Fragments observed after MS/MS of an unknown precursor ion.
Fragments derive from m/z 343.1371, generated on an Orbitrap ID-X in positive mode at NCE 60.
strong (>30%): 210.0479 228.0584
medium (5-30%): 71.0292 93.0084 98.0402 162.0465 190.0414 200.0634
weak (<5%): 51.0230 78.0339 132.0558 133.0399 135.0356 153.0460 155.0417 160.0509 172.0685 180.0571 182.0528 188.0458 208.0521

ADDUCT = [M+H]+
FORMULA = C18H16F2N4O
SMILES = Cc1cc(C(F)F)n2ncc(C(=O)N3CCc4ccccc4C3)c2n1
